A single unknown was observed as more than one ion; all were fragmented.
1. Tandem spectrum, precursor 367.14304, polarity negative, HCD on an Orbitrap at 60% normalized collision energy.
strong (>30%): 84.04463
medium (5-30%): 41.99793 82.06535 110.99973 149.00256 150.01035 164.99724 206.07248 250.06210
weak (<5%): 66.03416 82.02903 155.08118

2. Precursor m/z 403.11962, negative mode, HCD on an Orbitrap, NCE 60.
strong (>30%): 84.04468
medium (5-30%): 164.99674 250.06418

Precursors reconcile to 368.1503 from 367.14304 as [M-H]-, 368.1502 from 403.11962 as [M+Cl]-.
1. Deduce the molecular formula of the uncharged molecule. C18H25ClN2O4
2. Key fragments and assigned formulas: from the [M+Cl]- precursor, 250.06418 C13H13ClNO2-
3. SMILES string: COC(=O)CCCNC(=O)C(CC(C)C)NC(=O)c1ccc(Cl)cc1
